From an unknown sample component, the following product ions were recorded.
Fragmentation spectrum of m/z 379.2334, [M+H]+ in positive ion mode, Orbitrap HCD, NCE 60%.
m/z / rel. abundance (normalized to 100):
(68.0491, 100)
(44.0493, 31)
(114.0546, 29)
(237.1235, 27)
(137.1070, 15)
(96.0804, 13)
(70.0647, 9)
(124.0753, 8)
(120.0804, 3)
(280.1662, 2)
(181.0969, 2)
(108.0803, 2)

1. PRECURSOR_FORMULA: C19H31N4O4+
2. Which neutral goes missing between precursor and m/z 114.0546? C14H23N3O2
3. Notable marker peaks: 70.0647 = pyrrolinium (proline/pyrrolidine immonium)
4. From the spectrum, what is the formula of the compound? C19H30N4O4
5. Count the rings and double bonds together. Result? 7
6. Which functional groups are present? amide; tertiary amine; carbamate; piperidine; pyrrolidine
7. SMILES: CCC(=O)N1CC2OC(=O)N(C3CCN(CC(=O)N(C)C4CC4)CC3)C2C1
